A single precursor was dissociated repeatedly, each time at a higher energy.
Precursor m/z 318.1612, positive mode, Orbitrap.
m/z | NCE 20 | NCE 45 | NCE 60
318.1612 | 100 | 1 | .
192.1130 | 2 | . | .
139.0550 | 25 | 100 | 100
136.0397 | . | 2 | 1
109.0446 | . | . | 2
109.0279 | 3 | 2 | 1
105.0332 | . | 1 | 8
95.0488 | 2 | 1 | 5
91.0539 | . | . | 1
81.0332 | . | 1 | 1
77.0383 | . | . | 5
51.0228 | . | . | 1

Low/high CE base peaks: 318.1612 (C17H21FN3O2+) / 139.0550 (C8H8FO+).
1. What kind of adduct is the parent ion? [M+H]+
2. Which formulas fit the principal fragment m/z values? 139.0550 C8H8FO+
3. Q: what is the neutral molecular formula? C17H20FN3O2
4. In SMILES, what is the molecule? c1cc(OC)c(F)cc1Cn1cc2c(n1)CC(C)(C)CNC2=O
